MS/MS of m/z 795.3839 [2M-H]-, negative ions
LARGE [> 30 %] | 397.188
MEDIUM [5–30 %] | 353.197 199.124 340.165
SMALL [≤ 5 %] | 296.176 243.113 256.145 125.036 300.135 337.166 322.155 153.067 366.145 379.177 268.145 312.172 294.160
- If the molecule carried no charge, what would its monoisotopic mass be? 398.1954
- Suggest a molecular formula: C21H26N4O4
- Label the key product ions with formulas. 397.188 C21H25N4O4-; 340.165 C19H22N3O3-; 199.124 C13H15N2-
- Which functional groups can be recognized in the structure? carboxylic acid; amide; benzene ring; pyrrolidine; pyrazole
- Molecular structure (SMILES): C(Cc1c(C)nn(-c2ccc(C(=O)N3CCCC3C(=O)NC)cc2)c1C)C(=O)O
- Instrument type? Bruker timsTOF Pro 2
- Energy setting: 60 eV
- CCS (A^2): 269.2
